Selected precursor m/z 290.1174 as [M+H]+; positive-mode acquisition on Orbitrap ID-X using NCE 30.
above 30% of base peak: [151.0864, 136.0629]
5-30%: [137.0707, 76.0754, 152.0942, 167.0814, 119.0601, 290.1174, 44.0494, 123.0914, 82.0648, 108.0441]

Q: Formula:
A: C11H19N3O4S
Q: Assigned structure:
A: CCNS(=O)(=O)c1cc(OC)ncc1NCCOC
